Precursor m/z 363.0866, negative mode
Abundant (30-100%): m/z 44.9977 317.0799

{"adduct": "[M+HCOO]-", "candidate_formulas": "C15H15ClN4O2 (+0.1 ppm), C18H16F2OS (-1.9 ppm), C14H23O2PS2 (+2.2 ppm), C11H16FN4O4P (-2.9 ppm); 36 CHNOPSFCl formulas within 5 ppm", "formula": "C15H15ClN4O2", "fragments": "317.0799 C15H14ClN4O2-", "neutral_losses": "CH2O2 (formic acid from the adduct) to 317.0799", "rdbe": "10", "smiles": "COc1ccc(-c2ccc(CNc3n[nH]c(C)n3)o2)cc1Cl", "instrument": "Orbitrap ID-X", "collision_energy": "NCE 20%"}
